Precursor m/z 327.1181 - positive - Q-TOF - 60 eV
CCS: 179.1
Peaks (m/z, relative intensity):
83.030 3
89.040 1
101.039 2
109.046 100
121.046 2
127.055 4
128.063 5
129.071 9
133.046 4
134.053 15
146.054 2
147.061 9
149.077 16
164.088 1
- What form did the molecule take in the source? [M+H]+
- Formula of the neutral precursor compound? C15H19FN2O3S
- List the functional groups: urea, benzene ring, pyrrolidine, aryl fluoride
- Structure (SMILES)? O=C(NC1CCS(=O)(=O)C1)N1CCC(c2cccc(F)c2)C1
